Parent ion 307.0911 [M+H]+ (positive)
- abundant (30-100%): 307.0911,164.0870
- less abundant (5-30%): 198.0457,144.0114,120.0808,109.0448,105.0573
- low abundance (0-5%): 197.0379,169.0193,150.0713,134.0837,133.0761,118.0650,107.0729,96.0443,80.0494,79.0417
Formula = C15H15FN2O2S
Precursor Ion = C15H16FN2O2S+
Diagnostic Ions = 109.0448 = fluorobenzyl
Rdbe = 9
Smiles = O=S(=O)(c1cccnc1)N(Cc1ccc(F)cc1)C1CC1
Instrument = Orbitrap ID-X
Collision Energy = NCE 20
